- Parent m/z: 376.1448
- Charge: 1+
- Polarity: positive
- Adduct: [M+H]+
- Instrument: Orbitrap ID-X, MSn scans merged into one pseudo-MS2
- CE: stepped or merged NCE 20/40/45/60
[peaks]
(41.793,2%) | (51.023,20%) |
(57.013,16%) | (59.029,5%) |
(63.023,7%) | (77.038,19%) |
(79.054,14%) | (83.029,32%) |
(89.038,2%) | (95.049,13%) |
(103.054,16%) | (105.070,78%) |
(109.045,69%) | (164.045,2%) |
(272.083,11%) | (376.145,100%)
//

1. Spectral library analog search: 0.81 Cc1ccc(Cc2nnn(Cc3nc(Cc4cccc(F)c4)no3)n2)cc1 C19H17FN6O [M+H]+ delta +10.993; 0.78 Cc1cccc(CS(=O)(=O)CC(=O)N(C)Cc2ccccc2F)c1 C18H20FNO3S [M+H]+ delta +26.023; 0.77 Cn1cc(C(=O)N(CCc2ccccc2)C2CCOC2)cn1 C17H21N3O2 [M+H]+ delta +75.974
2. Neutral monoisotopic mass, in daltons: 375.1383
3. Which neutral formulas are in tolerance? C17H18F5N3O (+1.4 ppm), C22H18FN3O2 (-2.1 ppm), C11H23F2N5O5S (-3.4 ppm), C15H18FN9S (-3.9 ppm); 50 CHNOPSFCl formulas within 5 ppm
4. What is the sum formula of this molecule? C22H18FN3O2
5. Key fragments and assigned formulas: 109.045 C7H6F+, 105.070 C8H9+, 103.054 C8H7+, 79.054 C6H7+, 77.038 C6H5+
6. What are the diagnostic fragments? 109.045 = fluorobenzyl; 77.038 = phenyl
7. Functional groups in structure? benzene ring; pyridine; pyrimidine; aryl fluoride
8. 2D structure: c1cccc(Cn2c(=O)n(CCc3ccccc3)c(=O)c3ncccc32)c1F
